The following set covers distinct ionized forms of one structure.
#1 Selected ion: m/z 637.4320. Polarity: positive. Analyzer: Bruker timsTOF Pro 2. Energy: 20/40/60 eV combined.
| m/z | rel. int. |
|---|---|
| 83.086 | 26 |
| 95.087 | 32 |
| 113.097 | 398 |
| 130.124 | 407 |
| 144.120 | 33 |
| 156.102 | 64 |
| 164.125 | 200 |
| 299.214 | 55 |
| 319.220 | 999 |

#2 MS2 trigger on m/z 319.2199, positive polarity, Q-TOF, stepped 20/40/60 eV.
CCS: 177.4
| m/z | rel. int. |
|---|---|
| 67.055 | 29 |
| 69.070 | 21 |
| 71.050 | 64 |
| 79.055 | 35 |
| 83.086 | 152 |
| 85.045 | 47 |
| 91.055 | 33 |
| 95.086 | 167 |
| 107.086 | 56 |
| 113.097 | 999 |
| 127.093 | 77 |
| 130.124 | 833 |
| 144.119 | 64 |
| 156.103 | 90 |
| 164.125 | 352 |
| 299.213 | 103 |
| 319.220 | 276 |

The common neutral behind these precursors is 318.2124 from 637.4320 as [2M+H]+; 318.2126 from 319.2199 as [M+H]+.
FORMULA	C16H28F2N2O2
FRAGMENTS	from the [2M+H]+ precursor, 319.220 C16H29F2N2O2+; 164.125 C8H16F2N+; 156.102 C8H14NO2+; 130.124 C7H16NO+; 113.097 C7H13O+
SMILES	CC1COCCC1CNC(=O)NC(C)C1CCC(F)(F)CC1
NAME	1-[1-(4,4-difluorocyclohexyl)ethyl]-3-[(3-methyloxan-4-yl)methyl]urea
